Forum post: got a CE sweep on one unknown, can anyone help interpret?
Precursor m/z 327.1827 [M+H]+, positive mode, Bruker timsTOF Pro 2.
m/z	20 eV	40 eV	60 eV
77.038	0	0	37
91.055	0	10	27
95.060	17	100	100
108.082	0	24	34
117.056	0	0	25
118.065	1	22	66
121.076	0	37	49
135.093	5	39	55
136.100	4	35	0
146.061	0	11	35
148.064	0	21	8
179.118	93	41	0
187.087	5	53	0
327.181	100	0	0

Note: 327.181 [C18H23N4O2+] is the top peak at low CE, replaced by 95.060 [C5H7N2+] once the energy is high.
Suggest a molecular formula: C18H22N4O2
Proposed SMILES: Cc1nc2ccc(NCC3CCCOC3c3ccnn3C)cc2o1
